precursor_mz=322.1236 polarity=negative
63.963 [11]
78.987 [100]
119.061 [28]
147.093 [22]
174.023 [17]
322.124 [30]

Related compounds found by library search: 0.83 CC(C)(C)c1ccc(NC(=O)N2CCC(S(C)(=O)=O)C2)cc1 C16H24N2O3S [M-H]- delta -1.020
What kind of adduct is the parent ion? [M-H]-
Which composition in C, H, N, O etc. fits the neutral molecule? C15H21N3O3S
In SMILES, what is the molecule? CS(=O)(=O)C1CCN(C(=O)Nc2ccc(C3CCC3)cn2)C1
Instrument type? Bruker timsTOF Pro 2
Collision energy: 20/40/60 eV combined
Collision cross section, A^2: 183.3
